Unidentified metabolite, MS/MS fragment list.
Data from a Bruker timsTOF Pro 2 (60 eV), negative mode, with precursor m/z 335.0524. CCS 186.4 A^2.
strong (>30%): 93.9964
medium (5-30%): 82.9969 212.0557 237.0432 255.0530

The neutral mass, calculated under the [M-H]- assumption, is 335.0524 + 1.0073 = 336.0597 Da.
Mass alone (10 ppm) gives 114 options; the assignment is C15H16N2O3S2, error -1.7 ppm, RDBE 9.
MS2 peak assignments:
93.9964 CH4NO2S-, loss of C14H11NOS
82.9969 C4H3S-, loss of C11H12N2O3S
Candidate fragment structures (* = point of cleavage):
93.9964 *N(*)S(C)(=O)=O
82.9969 *c1ccsc1
The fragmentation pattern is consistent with CS(=O)(=O)N1CCc2c(cccc2NC(=O)c2ccsc2)C1, formula C15H16N2O3S2.
